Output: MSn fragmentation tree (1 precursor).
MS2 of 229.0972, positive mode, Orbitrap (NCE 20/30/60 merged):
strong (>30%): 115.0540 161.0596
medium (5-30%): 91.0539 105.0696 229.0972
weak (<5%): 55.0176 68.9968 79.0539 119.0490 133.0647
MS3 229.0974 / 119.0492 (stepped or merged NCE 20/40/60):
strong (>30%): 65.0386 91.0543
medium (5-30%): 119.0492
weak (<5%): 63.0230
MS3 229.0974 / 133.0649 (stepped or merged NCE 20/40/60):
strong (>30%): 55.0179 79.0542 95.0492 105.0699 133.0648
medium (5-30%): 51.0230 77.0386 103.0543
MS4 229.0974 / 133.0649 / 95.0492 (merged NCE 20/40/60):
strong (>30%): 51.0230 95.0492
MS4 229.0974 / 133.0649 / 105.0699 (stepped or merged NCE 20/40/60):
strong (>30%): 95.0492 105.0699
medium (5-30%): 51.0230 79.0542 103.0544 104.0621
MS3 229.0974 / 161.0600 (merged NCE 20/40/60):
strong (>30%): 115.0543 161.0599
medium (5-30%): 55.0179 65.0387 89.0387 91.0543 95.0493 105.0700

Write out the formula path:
C13H13N2O2+, minus C5H6N2O gives C8H7O+
C13H13N2O2+, minus C4H4N2O gives C9H9O+, minus C3H2 gives C6H7O+
C13H13N2O2+, minus C4H4N2O gives C9H9O+, minus CO gives C8H9+
C13H13N2O2+, minus C3H4N2 gives C10H9O2+
adduct: [M+H]+
formula: C13H12N2O2
class: Phenylpropanoids and polyketides > Cinnamic acids and derivatives > Cinnamic acids
name: ozagrel
smiles: c1nccn1Cc1ccc(C=CC(=O)O)cc1
